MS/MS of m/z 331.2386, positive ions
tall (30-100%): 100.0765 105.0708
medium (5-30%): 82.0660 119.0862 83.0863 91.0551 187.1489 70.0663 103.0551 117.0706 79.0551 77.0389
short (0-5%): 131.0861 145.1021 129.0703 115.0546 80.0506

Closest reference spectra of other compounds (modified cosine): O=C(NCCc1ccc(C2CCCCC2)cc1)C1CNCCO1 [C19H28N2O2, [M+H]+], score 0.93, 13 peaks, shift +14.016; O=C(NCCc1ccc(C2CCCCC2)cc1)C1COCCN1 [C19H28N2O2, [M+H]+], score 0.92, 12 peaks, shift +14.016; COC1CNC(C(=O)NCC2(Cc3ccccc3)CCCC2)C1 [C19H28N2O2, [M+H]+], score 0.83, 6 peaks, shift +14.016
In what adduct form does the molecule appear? [M+H]+
Based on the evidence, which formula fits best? C20H30N2O2
Precursor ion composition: C20H31N2O2+
Degree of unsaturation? 7
Annotated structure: NC1(C(=O)NCCc2ccc(C3CCCCC3)cc2)CCOCC1
What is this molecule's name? 4-amino-N-[2-(4-cyclohexylphenyl)ethyl]oxane-4-carboxamide
Instrument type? Bruker timsTOF Pro 2
Energy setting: 60 eV
Collision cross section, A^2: 184.0
